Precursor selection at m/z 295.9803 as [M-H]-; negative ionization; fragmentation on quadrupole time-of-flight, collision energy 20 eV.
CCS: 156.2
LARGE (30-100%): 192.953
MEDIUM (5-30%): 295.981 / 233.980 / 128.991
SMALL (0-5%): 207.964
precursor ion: C9H8ClFNO5S-
fragments: 233.980 C8H6ClFNO2S-; 207.964 C6H4ClFNO2S-; 192.953 C6H3ClFO2S-; 128.991 C6H3ClF-
formula: C9H9ClFNO5S
name: (2R)-2-(3-chloro-4-fluorobenzenesulfonamido)-3-hydroxypropanoic acid
smiles: O=C(O)C(CO)NS(=O)(=O)c1ccc(F)c(Cl)c1
